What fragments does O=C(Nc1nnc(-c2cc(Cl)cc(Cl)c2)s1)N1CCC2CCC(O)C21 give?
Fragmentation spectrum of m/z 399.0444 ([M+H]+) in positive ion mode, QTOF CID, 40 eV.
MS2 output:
81.0700 11 = C6H9+; 91.0544 8 = C7H7+
93.0701 15 = C7H9+; 108.0808 21 = C7H10N+
109.0650 23 = C7H9O+; 110.0967 11 = C7H12N+
111.0432 8; 126.0917 100 = C7H12NO+
136.0760 35 = C8H10NO+; 154.0868 88 = C8H12NO2+
245.9665 6 = C8H6Cl2N3S+; 271.9455 90 = C9H4Cl2N3OS+
CCS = 193.4
